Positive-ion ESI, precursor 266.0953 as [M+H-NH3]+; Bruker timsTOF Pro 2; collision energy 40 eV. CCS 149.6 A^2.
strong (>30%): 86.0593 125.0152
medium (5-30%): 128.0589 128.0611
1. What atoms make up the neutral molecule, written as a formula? C14H19ClN2O2
2. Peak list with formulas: 128.0611 C10H8+, 125.0152 C7H6Cl+, 86.0593 C4H8NO+
3. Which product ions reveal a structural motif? 125.0152 = chlorobenzyl
4. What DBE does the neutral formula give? 6
5. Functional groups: amide; benzene ring; aryl chloride
6. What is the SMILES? NC(=O)CCCNC(=O)CCCc1ccc(Cl)cc1
